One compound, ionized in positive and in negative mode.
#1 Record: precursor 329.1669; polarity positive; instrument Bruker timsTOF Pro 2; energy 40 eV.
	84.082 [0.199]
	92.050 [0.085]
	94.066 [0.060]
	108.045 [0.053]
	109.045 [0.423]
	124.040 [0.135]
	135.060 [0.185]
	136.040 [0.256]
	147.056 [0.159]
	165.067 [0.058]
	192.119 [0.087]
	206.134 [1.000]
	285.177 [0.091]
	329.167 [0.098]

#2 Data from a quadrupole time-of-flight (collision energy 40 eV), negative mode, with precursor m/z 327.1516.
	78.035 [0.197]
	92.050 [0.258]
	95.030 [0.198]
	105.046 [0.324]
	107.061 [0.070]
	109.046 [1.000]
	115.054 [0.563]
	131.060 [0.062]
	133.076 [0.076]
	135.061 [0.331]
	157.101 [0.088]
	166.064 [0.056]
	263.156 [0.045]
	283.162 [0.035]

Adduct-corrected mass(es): 328.1596 from 329.1669 as [M+H]+; 328.1589 from 327.1516 as [M-H]-.
{"formula": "C19H21FN2O2", "fragments": "from the [M-H]- precursor, 135.061 C9H8F-; 115.054 C9H7-; 109.046 C7H6F-; 105.046 C6H5N2-; 92.050 C6H6N-", "smiles": "C1CCC(Cc2ccccc2F)N(Cc2ncccc2C(=O)O)C1"}
